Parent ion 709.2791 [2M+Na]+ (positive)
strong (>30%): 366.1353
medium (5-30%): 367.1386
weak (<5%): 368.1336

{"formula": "C17H18FN5O2", "precursor_ion": "C34H36F2N10NaO4+", "instrument": "Bruker timsTOF Pro 2", "collision_energy": "40 eV", "ccs": "244.4"}
